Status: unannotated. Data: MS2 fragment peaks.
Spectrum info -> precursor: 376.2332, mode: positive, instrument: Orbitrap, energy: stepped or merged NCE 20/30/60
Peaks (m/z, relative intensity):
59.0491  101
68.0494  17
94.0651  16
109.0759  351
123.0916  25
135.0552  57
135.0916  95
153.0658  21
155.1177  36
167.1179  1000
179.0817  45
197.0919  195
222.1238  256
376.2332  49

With [M+H]+ as the ion type, we get M = 376.2332 - 1.0073 = 375.2259.
With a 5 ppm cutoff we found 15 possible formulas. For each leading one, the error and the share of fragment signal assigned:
C13H30N9O2P -0.2 ppm, 91%
C14H30ClN9O -0.7 ppm, 88%
C19H29N5O3 -3.0 ppm, 100%
C17H28F3N5O +3.5 ppm, 77%
C19H29N5O3 (-3.0 ppm, RDBE 8) gives the best fit to the product ions.
Assign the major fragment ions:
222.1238 C11H16N3O2+, loss of C8H14N2O
167.1179 C9H15N2O+, loss of C10H15N3O2
135.0916 C8H11N2+, loss of C11H19N3O3
109.0759 C6H9N2+, loss of C13H21N3O3
59.0491 C3H7O+, loss of C16H23N5O2
Substructure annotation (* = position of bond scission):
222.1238 *CN(C)C(=O)c1n[nH]c2c1CC(C)OC2C
167.1179 *Cc1c(C)nn(CCOC)c1C
135.0916 *CCn1nc(C)c(C*)c1C
59.0491 *CCOC
The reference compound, COCCn1nc(C)c(CN(C)C(=O)c2n[nH]c3c2CC(C)OC3C)c1C, has the formula C19H29N5O3.
